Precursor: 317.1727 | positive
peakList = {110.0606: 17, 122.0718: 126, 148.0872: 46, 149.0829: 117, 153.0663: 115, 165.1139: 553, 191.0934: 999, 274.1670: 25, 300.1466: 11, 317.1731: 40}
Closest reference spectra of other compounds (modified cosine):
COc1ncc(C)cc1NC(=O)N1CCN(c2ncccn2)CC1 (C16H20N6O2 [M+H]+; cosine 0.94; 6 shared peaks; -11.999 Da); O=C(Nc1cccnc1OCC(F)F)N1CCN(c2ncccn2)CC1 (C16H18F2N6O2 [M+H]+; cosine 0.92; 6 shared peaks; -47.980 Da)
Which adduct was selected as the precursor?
[M+H]+
Determine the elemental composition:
C15H20N6O2
Exercise: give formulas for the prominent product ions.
191.0934 C9H11N4O+; 165.1139 C8H13N4+; 153.0663 C7H9N2O2+; 149.0829 C7H9N4+; 148.0872 C8H10N3+; 122.0718 C6H8N3+
Number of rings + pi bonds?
9
What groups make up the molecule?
urea; piperazine; pyrimidine
Give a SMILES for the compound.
CCc1noc(C)c1NC(=O)N1CCN(c2ncccn2)CC1
Which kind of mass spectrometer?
Bruker timsTOF Pro 2
Collision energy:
20 eV
CCS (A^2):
169.7
